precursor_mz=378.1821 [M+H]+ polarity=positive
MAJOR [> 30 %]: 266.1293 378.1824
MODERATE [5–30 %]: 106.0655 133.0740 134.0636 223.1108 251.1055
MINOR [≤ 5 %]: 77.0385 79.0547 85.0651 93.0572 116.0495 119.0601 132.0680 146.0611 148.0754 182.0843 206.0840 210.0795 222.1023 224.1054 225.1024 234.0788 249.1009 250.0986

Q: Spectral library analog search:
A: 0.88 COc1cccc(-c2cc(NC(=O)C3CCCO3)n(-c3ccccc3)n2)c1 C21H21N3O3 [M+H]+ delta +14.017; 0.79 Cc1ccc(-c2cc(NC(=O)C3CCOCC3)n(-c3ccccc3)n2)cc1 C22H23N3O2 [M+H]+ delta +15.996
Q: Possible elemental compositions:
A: C10H26F2N7O4P (-1.0 ppm), C11H28FN5O6S (+1.0 ppm), C19H30ClF2NS (-1.9 ppm), C22H23N3O3 (+2.3 ppm), C12H24FN9O2S (-2.5 ppm); 73 CHNOPSFCl formulas within 10 ppm
Q: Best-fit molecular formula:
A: C22H23N3O3
Q: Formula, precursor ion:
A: C22H24N3O3+
Q: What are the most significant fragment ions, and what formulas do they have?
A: 266.1293 C16H16N3O+; 225.1024 C14H13N2O+; 222.1023 C14H12N3+
Q: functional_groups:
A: amide, methoxy, benzene ring, pyrazole
Q: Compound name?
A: N-[3-(3-methoxyphenyl)-1-phenyl-1H-pyrazol-5-yl]oxane-4-carboxamide
Q: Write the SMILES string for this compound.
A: COc1cccc(-c2cc(NC(=O)C3CCOCC3)n(-c3ccccc3)n2)c1
Q: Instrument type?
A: Bruker timsTOF Pro 2
Q: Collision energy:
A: stepped 20/40/60 eV
Q: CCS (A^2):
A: 198.8
